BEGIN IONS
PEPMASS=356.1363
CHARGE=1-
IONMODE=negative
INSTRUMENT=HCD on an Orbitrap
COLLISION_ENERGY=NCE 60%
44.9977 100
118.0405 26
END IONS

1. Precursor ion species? [M+HCOO]-
2. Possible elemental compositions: C12H22FNO7 (+0.2 ppm), C16H17N5O2 (-0.4 ppm), C8H19ClFN9O (-1.3 ppm), C13H23F2NO3S (+4.6 ppm); 14 CHNOPSFCl formulas within 5 ppm
3. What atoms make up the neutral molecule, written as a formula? C16H17N5O2
4. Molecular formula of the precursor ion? C17H18N5O4-
5. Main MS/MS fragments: 118.0405 C6H4N3-
6. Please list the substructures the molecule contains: methoxy; urea; benzene ring; pyridine
7. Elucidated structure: COc1ccc(CNC(=O)NCc2nnc3ccccn23)cc1
